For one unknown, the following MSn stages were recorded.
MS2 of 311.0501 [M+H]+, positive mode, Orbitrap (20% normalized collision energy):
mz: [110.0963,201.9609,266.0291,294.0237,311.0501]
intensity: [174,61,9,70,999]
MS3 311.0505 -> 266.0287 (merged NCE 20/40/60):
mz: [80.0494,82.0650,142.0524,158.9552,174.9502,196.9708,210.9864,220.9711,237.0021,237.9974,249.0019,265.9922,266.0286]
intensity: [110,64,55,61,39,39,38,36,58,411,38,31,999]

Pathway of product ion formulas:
C12H16BrN4O+ -(CH3NO)-> C11H13BrN3+
Write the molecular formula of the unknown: C12H15BrN4O. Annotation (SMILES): O=C(NC12CCCC1NCC2)c1ncc(Br)cn1.
